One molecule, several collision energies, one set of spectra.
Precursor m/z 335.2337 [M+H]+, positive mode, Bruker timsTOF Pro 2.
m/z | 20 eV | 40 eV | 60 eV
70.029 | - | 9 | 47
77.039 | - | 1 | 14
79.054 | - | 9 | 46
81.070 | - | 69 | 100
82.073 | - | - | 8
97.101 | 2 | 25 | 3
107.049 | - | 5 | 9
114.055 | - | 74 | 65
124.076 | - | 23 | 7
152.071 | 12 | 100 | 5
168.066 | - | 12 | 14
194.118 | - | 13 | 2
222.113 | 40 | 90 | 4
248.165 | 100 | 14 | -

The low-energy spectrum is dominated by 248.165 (C15H22NO2+), the high-energy spectrum by 81.070 (C6H9+).
1. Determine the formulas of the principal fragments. 248.165 C15H22NO2+; 222.113 C12H16NO3+; 194.118 C11H16NO2+; 168.066 C8H10NO3+; 152.071 C8H10NO2+; 124.076 C7H10NO+; 114.055 C5H8NO2+; 97.101 C7H13+
2. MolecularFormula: C19H30N2O3
3. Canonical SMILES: O=C(NC1CCCCCC1)C1CC=CCC1C(=O)N1CCOCC1
